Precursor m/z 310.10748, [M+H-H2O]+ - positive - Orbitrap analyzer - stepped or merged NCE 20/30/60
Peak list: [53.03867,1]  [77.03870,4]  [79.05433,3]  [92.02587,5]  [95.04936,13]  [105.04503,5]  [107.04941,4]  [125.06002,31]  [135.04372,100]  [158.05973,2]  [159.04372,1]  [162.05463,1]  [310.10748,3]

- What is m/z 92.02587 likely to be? C6H4O+
- Characteristic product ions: 135.04372 = methylenedioxybenzyl or methoxybenzoyl, 77.03870 = phenyl
- Best-fit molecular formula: C18H17NO5
- Equivalents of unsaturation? 11
- Structure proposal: COc1cccc(C(=O)NCC(O)c2ccc(-c3ccco3)o2)c1
